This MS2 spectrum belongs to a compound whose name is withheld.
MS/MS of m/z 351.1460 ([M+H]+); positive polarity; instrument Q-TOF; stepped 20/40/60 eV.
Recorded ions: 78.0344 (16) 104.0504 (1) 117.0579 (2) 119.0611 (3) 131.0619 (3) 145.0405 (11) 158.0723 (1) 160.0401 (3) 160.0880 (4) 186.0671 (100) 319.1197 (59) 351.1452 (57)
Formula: C19H18N4O3
Name: methyl 2-methyl-3-[5-methyl-1-(pyridin-2-yl)-1H-pyrazole-4-amido]benzoate
Smiles: COC(=O)c1cccc(NC(=O)c2cnn(-c3ccccn3)c2C)c1C
